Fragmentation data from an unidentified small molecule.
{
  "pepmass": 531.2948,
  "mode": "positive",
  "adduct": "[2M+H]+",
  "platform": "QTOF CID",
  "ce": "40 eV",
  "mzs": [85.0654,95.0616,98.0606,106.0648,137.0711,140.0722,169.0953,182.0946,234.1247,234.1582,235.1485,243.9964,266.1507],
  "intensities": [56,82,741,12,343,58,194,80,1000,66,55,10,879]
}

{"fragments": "266.1507 C13H20N3O3+; 234.1247 C12H16N3O2+; 169.0953 C8H13N2O2+; 137.0711 C7H9N2O+; 98.0606 C5H8NO+", "formula": "C13H19N3O3", "rdbe": "6", "smiles": "COC1(c2noc(CC3CCCC(=O)N3)n2)CCC1"}
